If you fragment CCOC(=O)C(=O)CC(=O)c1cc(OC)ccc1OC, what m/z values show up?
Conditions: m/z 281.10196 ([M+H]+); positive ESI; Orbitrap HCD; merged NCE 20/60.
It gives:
{79.05393, 57} C6H7+
{92.02515, 33} C6H4O+
{94.04108, 41} C6H6O+
{95.04882, 104} C6H7O+
{109.06453, 68} C7H9O+
{122.03599, 128} C7H6O2+
{125.05938, 65} C7H9O2+
{165.05455, 999} C9H9O3+
{168.04167, 90}
{207.06541, 267} C11H11O4+
